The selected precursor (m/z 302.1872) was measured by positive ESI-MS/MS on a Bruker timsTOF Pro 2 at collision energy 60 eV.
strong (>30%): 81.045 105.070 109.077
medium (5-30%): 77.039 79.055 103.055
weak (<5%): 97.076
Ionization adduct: [M+H]+
Identify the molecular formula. C17H23N3O2
Diagnostic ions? 77.039 = phenyl
Functional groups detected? carboxylic acid, tertiary amine, benzene ring, imidazole
In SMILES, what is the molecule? CCn1ccnc1CN(CCC(=O)O)Cc1cccc(C)c1
